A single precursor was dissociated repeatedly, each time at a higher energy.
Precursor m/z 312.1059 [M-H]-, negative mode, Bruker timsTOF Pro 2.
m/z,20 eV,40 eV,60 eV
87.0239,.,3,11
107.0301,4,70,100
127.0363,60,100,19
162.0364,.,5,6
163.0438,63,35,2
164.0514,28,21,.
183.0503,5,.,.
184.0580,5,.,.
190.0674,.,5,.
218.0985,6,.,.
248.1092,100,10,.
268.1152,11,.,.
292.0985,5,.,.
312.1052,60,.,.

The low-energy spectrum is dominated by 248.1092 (C14H15FNO2-), the high-energy spectrum by 107.0301 (C7H4F-).
1. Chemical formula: C15H17F2NO4
2. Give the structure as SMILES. Cc1cc(F)c(C(=O)N(CC(=O)O)C2CCOCC2)cc1F
